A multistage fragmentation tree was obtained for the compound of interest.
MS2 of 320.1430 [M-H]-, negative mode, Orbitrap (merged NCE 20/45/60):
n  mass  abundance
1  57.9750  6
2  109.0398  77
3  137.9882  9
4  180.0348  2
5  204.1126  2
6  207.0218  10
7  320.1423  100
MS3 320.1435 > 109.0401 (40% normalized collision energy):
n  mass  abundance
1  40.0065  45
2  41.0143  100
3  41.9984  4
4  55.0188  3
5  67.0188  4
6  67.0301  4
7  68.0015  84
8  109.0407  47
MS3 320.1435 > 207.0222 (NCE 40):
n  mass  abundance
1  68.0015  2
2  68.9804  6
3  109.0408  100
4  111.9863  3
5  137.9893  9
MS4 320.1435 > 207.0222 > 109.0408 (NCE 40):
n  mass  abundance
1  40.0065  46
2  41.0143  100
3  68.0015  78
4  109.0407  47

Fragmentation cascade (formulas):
C16H22N3O2S- -(C7H15N)-> C9H7N2O2S-
Chemical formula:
C16H23N3O2S
Can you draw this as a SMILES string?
CCC1CCCCN1C(=O)Cc1csc(NC(=O)C2CC2)n1
